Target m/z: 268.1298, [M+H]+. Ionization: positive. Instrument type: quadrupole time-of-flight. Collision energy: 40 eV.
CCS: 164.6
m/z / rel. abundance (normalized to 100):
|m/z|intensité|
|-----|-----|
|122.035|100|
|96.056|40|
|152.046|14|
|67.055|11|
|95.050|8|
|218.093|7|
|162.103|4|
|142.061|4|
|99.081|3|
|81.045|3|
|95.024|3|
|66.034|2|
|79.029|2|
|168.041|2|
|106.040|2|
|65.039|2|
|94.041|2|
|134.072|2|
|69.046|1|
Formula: C12H17N3O4
Smiles: COC(C(=O)Nc1ccn(CC(=O)O)n1)C1CCC1
